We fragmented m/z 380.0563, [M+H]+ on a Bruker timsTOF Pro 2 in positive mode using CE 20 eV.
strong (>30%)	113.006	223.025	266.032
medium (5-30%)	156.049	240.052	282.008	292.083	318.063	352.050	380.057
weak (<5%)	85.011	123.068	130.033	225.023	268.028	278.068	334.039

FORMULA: C13H13ClF3N5OS
NAME: N-(2-{[3-chloro-5-(trifluoromethyl)pyridin-2-yl]amino}ethyl)-4-ethyl-1,2,3-thiadiazole-5-carboxamide
SMILES: CCc1nnsc1C(=O)NCCNc1ncc(C(F)(F)F)cc1Cl
